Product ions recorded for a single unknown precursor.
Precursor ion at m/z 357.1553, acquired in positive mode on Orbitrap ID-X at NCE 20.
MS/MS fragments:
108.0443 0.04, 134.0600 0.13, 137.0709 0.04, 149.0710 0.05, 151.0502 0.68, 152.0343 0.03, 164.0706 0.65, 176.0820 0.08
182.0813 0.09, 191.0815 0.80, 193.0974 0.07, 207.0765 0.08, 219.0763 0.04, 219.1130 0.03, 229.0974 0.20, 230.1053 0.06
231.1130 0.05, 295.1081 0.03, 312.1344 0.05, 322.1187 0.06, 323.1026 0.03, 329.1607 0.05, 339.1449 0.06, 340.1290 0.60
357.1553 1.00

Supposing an [M+H]+ ion, M works out to 357.1553 - 1.0073 = 356.1480 Da.
5 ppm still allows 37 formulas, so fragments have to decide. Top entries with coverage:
C13H21ClN8O2 +1.2 ppm, 89%
C18H20N4O4 -1.2 ppm, 98%
C12H21N8O3P +1.7 ppm, 95%
C11H17FN10O3 +3.1 ppm, 78%
C11H20N10O2S -3.1 ppm, 78%
Top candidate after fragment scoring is C18H20N4O4 at -1.2 ppm with RDBE 11.
Fragment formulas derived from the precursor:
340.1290 C18H18N3O4+, loss of ammonia (H3N)
229.0974 C13H13N2O2+, loss of C5H8N2O2
207.0765 C10H11N2O3+, loss of C8H10N2O
193.0974 C10H13N2O2+, loss of C8H8N2O2
191.0815 C10H11N2O2+, loss of C8H10N2O2
176.0820 C9H10N3O+, loss of C9H11NO3
164.0706 C9H10NO2+, loss of C9H11N3O2
151.0502 C7H7N2O2+, loss of C11H14N2O2
134.0600 C8H8NO+, loss of C10H13N3O3
Each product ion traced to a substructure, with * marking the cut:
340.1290 *C(=O)c1ncoc1C1C2CC1N(C(=O)c1cc(C(C)C)[nH]c(=O)c1)C2
207.0765 *C(=O)c1ncoc1C1C2CC1N(C(*)=O)C2
193.0974 *CN(*)C(=O)c1cc(C(C)C)[nH]c(=O)c1
191.0815 *CN(*)C(=O)c1cc(C(C)C)[nH]c(=O)c1
Our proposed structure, CC(C)c1cc(C(=O)N2CC3CC2C3c2ocnc2C(N)=O)cc(=O)[nH]1, matches the formula C18H20N4O4.
